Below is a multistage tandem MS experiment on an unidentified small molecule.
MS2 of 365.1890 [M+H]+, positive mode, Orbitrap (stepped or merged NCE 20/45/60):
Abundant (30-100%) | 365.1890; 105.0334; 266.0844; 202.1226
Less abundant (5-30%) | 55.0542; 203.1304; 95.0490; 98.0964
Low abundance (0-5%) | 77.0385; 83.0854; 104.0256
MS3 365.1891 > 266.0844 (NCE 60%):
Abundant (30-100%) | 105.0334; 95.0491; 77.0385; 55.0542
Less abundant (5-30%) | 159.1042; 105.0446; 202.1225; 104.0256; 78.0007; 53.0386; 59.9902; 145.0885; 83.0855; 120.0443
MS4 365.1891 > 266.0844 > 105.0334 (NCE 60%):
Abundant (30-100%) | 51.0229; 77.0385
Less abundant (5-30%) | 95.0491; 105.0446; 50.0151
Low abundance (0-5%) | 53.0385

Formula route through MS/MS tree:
C19H29N2O3S+ -(C6H13N)-> C13H16NO3S+ -(C6H11NO2S)-> C7H5O+
FORMULA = C19H28N2O3S
SMILES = C1CCCN(C(=O)c2ccc(S(=O)(=O)N3CCCCC3C)cc2)C1C
